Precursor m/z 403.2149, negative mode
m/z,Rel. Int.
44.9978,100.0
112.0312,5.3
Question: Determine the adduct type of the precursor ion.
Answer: [M+HCOO]-
Question: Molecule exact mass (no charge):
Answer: 358.2169
Question: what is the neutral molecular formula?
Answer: C20H27FN4O
Question: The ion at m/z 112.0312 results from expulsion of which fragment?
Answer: C17H25NO3
Question: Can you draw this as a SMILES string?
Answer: O=C(NC12CCCC1N(c1cc(F)ncn1)CCC2)C1CC2CCCC21
Question: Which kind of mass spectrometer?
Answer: Orbitrap ID-X
Question: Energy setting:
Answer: NCE 60%
